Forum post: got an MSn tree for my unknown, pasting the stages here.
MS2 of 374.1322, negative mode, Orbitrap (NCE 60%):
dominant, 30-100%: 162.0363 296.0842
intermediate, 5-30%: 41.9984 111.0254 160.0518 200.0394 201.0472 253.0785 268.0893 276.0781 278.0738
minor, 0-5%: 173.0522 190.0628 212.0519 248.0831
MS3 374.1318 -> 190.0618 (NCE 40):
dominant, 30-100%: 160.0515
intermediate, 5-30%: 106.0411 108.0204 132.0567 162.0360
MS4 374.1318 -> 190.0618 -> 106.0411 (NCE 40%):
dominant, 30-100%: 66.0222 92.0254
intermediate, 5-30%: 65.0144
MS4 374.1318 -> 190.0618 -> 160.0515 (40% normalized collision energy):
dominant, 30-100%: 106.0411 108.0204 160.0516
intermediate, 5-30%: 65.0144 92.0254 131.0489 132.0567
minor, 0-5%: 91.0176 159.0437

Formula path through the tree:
C19H18F2N3O3- -(C10H10F2O)-> C9H8N3O2- -(C4H4O2)-> C5H4N3-
C19H18F2N3O3- -(C10H10F2O)-> C9H8N3O2- -(CH2O)-> C8H6N3O-
Question: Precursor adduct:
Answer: [M-H]-
Question: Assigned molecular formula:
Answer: C19H19F2N3O3
Question: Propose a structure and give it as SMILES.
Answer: O=C(NCc1nc2c(c(=O)[nH]1)COCC2)C1(c2c(F)cccc2F)CCC1
